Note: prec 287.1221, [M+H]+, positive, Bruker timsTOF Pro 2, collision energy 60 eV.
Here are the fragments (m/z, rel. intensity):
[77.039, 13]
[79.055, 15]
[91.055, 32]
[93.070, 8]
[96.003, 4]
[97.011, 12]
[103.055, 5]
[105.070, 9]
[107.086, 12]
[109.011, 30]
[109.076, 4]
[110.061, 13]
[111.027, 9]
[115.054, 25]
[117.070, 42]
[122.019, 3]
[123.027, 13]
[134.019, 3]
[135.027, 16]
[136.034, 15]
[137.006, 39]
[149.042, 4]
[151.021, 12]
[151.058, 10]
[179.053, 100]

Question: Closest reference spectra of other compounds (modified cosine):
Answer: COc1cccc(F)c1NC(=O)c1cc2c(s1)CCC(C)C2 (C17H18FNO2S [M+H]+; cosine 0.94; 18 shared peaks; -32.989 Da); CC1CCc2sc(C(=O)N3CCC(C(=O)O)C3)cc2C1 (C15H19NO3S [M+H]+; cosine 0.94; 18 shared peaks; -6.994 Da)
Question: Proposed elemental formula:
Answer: C16H18N2OS
Question: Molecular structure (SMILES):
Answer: Cc1cnccc1NC(=O)c1cc2c(s1)CCC(C)C2
